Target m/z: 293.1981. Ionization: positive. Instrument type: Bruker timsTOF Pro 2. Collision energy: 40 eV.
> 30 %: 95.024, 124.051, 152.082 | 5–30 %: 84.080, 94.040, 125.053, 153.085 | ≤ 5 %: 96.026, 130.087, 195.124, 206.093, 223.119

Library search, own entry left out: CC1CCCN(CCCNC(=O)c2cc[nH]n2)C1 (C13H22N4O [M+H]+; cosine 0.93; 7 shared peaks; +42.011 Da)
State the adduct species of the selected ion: [M+H]+
Neutral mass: 292.1899
State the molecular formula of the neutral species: C15H24N4O2
Annotated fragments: 152.082 C7H10N3O+; 124.051 C5H6N3O+; 95.024 C4H3N2O+
SMILES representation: CCC(CC)n1nccc1C(=O)N1CCCNC(=O)C1C
